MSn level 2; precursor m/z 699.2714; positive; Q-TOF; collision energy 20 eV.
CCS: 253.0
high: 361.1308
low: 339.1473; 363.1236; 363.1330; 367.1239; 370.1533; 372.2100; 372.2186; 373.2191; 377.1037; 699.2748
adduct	[2M+Na]+
neutral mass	338.1413
formula	C15H22N4O3S
